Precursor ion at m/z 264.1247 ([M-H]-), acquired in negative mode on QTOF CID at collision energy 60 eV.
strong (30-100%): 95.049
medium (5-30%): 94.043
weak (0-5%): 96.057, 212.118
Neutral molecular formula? C14H19NO4. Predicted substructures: carboxylic acid, amide, furan. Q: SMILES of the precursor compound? CCc1ccc(C(=O)NC2(C(=O)O)CCCCC2)o1.
